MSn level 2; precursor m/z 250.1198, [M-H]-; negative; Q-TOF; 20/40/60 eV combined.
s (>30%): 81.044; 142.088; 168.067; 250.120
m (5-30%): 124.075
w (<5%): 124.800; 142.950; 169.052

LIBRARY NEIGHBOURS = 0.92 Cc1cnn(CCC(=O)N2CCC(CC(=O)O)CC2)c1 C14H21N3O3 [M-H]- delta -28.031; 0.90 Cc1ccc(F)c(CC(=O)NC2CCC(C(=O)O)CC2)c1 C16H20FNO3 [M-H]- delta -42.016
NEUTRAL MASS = 251.1270
FORMULA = C12H17N3O3
FRAGMENTS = 168.067 C8H10NO3-; 142.088 C7H12NO2-; 81.044 C4H5N2-
SMILES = O=C(O)C1CCC(NC(=O)c2cn[nH]c2C)CC1
